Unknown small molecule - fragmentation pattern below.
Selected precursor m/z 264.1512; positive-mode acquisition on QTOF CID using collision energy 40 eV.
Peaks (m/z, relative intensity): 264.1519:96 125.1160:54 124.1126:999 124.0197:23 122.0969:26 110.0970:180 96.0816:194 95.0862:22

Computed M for [M+H]+: 264.1512 - 1.0073 = 263.1439
Even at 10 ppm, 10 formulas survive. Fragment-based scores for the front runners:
C16H22ClN -0.6 ppm, 95%
C14H18FN3O +2.0 ppm, 96%
C17H17N3 +6.4 ppm, 96%
Candidates C14H18FN3O and C17H17N3 share identical fragment coverage; final call C14H18FN3O (+2.0 ppm, RDBE 7).
Product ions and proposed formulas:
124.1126 C8H14N+, loss of C6H5FN2O
110.0970 C7H12N+, loss of C7H7FN2O
96.0816 C6H10N+, loss of C8H9FN2O
Substructures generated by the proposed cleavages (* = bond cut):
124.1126 *CC12CCCN1CCC2
110.0970 *C12CCCN1CCC2
The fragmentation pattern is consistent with O=C(NCC12CCCN1CCC2)c1cncc(F)c1, formula C14H18FN3O.
